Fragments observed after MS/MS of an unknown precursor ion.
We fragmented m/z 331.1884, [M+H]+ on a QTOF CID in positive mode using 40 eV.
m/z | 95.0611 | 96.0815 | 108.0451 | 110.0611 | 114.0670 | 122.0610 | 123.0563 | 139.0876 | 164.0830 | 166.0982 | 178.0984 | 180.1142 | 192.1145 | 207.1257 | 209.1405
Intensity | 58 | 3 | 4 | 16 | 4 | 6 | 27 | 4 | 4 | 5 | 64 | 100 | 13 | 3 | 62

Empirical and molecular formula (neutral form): C16H22N6O2. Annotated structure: CN(C)c1nc(O)cc(C2CCN(C(=O)Cc3ccn(C)n3)C2)n1.
